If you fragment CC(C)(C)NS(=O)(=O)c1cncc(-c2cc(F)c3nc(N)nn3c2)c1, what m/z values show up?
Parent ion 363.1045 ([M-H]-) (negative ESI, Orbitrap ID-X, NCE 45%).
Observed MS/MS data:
63.9623/19 136.0438/16 151.0425/4
228.0686/25 236.0939/3 242.0842/13
243.0793/56 244.0633/17 256.0997/3
263.1043/14 279.1354/6 281.0949/17
283.1104/100 292.0302/10 299.1416/11
307.0408/22 363.1030/26
